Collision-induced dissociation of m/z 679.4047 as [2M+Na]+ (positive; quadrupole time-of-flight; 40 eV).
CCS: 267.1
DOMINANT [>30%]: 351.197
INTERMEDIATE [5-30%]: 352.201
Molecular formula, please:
C16H26F2N4O
Interpreted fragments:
351.197 C16H26F2N4NaO+
